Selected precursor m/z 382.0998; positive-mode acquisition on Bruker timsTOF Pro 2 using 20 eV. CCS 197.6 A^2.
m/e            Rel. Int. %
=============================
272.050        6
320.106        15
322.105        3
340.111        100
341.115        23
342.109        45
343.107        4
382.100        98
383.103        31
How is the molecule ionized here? [M+Na]+
Possible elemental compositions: C11H26N3O4PS2 (+1.0 ppm), C17H20ClF2NO3 (+1.7 ppm), C12H23ClFN3O4S (+6.7 ppm), C20H16F3NO2 (-7.6 ppm); 90 CHNOPSFCl formulas within 10 ppm
Determine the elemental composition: C17H20ClF2NO3
Identify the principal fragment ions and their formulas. 340.111 C17H20ClFNO3+; 320.106 C15H17F2NNaO3+; 272.050 C13H9F2NNaO2+
Total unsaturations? 7
Assigned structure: O=C(c1cc(Cl)c2c(c1)OCCCO2)N(CC(F)F)CC1CCC1
Which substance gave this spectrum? 9-chloro-N-(cyclobutylmethyl)-N-(2,2-difluoroethyl)-3,4-dihydro-2H-1,5-benzodioxepine-7-carboxamide
